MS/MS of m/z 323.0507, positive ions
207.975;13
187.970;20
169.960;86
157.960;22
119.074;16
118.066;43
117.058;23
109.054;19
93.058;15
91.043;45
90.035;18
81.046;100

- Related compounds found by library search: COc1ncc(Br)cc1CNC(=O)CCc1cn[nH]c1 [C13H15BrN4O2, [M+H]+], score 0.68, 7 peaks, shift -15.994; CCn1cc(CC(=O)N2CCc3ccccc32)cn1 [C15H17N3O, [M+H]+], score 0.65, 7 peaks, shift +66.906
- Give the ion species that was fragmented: [M+H]+
- State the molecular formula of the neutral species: C13H15BrN4O
- Proposed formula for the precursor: C13H16BrN4O+
- Canonical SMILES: Brc1cncc(C2OCCC2NCc2cc[nH]n2)c1
- MS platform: Bruker timsTOF Pro 2
- Energy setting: 60 eV
- Collision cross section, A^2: 166.8
